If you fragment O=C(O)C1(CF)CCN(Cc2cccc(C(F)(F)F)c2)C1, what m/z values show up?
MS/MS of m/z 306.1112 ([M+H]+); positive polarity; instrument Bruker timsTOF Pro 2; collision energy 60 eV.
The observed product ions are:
159.042 | 1000 C8H6F3+; 109.045 | 919; 119.030 | 172; 139.036 | 108; 99.024 | 56 C5H4FO+; 83.030 | 49
Collision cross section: 165.8
